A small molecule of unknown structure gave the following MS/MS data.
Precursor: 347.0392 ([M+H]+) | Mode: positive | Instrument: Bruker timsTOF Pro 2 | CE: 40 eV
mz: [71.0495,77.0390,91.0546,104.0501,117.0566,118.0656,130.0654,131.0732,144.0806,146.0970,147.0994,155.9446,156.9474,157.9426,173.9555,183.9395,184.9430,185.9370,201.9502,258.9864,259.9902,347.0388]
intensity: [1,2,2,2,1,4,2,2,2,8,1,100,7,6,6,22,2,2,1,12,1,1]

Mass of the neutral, [M+H]+ basis: 347.0392 - 1.0073 = 346.0319 Da
Allowing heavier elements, C16H15BrN2O2 fits at +0.7 ppm (RDBE 10).
Assigned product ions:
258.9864 C12H8BrN2+, loss of C4H8O2
183.9395 C6H3BrNO+, loss of C10H13NO
155.9446 C5H3BrN+, loss of C11H13NO2
146.0970 C10H12N+, loss of C6H4BrNO2
118.0656 C8H8N+, loss of C8H8BrNO2
Fragment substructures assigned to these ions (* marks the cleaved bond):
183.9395 *C(=O)c1ccc(Br)cn1
155.9446 *c1ccc(Br)cn1
Assigned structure O=C(c1ccc(Br)cn1)N(c1ccccc1)C1CCOC1; molecular formula C16H15BrN2O2.
